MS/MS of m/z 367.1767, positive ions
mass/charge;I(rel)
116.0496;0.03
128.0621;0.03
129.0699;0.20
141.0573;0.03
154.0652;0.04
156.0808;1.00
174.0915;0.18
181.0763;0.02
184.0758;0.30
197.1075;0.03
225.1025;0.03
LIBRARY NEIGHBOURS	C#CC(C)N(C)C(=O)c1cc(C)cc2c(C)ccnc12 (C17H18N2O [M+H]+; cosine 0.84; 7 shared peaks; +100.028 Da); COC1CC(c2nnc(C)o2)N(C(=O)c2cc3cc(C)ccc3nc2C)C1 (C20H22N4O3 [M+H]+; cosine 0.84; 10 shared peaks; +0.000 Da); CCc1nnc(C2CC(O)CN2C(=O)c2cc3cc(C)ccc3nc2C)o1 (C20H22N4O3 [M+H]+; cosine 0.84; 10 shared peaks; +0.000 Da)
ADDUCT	[M+H]+
CANDIDATE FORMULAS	C20H22N4O3 (+0.6 ppm), C15H25F3N4OS (-1.9 ppm), C8H22F4N10S (+2.3 ppm), C19H27ClN2O3 (-4.4 ppm); 34 CHNOPSFCl formulas within 5 ppm
FORMULA	C20H22N4O3
FRAGMENTS	184.0758 C12H10NO+, 156.0808 C11H10N+, 154.0652 C11H8N+
SMILES	CCc1nnc(C2CC(O)CN2C(=O)c2cc3ccc(C)cc3nc2C)o1
INSTRUMENT	Orbitrap ID-X
COLLISION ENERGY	NCE 60%
